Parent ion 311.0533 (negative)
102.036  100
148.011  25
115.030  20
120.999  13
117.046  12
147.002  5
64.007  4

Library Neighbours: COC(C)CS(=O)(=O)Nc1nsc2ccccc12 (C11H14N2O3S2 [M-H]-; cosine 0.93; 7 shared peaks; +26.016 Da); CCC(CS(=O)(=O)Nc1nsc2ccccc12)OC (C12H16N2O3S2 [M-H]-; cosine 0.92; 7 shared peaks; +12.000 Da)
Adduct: [M-H]-
Formula: C13H16N2O3S2
Precursor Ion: C13H15N2O3S2-
Smiles: COC(CS(=O)(=O)Nc1nsc2ccccc12)C1CC1
Name: N-(1,2-benzothiazol-3-yl)-2-cyclopropyl-2-methoxyethane-1-sulfonamide
Instrument: Bruker timsTOF Pro 2
Collision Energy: 60 eV
Ccs: 169.8
